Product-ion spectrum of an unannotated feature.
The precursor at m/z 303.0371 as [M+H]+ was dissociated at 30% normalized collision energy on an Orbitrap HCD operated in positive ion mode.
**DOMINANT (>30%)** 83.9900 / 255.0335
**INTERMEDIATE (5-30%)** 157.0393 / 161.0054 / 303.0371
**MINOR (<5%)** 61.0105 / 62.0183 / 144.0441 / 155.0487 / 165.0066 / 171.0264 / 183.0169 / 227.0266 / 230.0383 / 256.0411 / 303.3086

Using [M+H]+, the arithmetic 303.0371 - 1.0073 gives 302.0298 Da for M.
The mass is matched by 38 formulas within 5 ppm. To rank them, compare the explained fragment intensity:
C7H9F3N4O4S +0.5 ppm, 99%
C13H10N4OS2 +0.7 ppm, 98%
C12H12ClFN2O2S +2.0 ppm, 98%
Fragment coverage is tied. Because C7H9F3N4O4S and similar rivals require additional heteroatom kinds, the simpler C13H10N4OS2 is chosen (+0.7 ppm; RDBE 11).
MS2 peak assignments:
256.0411 C12H8N4OS+, loss of CH3S
255.0335 C12H7N4OS+, loss of methanethiol (CH4S)
62.0183 C2H6S+, loss of C11H5N4OS
Formula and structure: C13H10N4OS2; c1(-c2nn3c(CSC)nnc3s2)cc2ccccc2o1
